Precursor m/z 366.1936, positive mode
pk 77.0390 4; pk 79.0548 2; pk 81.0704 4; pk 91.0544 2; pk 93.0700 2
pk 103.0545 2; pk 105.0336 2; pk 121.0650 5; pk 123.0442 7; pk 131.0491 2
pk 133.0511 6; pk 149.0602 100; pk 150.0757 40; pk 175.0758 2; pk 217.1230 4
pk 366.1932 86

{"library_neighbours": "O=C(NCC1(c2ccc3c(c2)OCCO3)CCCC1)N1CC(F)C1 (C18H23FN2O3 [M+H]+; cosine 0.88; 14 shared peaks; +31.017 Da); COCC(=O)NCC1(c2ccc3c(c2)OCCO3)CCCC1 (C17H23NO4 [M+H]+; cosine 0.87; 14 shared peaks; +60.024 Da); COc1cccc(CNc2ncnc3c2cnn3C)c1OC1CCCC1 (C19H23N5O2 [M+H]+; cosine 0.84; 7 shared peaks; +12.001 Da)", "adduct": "[M+H]+", "formula": "C20H23N5O2", "fragments": "217.1230 C14H17O2+; 150.0757 C6H8N5+; 149.0602 C9H9O2+; 133.0511 C6H5N4+; 123.0442 C7H7O2+; 121.0650 C8H9O+; 81.0704 C6H9+; 77.0390 C6H5+", "diagnostic_ions": "77.0390 = phenyl", "name": "N-{[1-(2,3-dihydro-1,4-benzodioxin-6-yl)cyclopentyl]methyl}-1-methyl-1H-pyrazolo[3,4-d]pyrimidin-4-amine", "smiles": "Cn1ncc2c(NCC3(c4ccc5c(c4)OCCO5)CCCC3)ncnc21", "instrument": "Bruker timsTOF Pro 2", "collision_energy": "20/40/60 eV combined", "ccs": "183.3"}
